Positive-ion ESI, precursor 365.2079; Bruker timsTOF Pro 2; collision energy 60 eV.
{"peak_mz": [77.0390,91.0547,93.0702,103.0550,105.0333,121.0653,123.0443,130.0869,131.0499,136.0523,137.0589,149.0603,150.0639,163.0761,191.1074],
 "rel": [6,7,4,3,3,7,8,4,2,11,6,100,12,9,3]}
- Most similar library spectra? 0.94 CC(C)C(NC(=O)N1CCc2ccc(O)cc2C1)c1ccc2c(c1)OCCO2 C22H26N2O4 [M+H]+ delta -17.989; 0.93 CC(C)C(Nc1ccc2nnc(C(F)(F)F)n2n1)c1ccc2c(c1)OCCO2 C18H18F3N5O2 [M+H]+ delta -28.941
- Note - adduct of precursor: [M+H]+
- Monoisotopic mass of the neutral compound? 364.1998
- Which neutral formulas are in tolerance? C19H28N2O5 (+2.2 ppm), C18H33ClO5 (-2.8 ppm), C16H30ClFN4O2 (-9.6 ppm); 44 CHNOPSFCl formulas within 10 ppm
- What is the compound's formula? C19H28N2O5
- MS2 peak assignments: 163.0761 C10H11O2+; 149.0603 C9H9O2+; 136.0523 C8H8O2+; 123.0443 C7H7O2+; 91.0547 C7H7+
- Any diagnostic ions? 91.0547 = benzyl/tropylium, 77.0390 = phenyl
- Groups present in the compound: amide; alcohol; tertiary amine; benzene ring; pyrrolidine
- Structural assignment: CC(C)C(NC(=O)CN1CC(O)CC1CO)c1ccc2c(c1)OCCO2
